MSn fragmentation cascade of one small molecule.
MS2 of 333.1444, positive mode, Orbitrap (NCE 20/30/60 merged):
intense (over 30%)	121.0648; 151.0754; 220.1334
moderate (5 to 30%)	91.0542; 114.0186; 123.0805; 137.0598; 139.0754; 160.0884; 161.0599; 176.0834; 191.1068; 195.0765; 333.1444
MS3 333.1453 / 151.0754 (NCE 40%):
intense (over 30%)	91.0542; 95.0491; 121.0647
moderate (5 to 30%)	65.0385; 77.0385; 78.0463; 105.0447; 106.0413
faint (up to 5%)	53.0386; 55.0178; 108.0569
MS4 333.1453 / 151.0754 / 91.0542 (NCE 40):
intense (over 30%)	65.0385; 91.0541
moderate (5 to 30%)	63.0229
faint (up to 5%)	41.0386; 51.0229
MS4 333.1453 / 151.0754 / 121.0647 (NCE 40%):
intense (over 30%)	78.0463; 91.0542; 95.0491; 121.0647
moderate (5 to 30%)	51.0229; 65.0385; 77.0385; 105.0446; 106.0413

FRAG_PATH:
C17H21N2O5+, minus C8H10N2O3 gives C9H11O2+, minus C2H4O2 gives C7H7+
C17H21N2O5+, minus C8H10N2O3 gives C9H11O2+, minus CH2O gives C8H9O+
{"adduct": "[M+H]+", "formula": "C17H20N2O5", "smiles": "C(c1nc(C(=O)O)co1)N1CCCC1c1cc(OC)ccc1OC"}
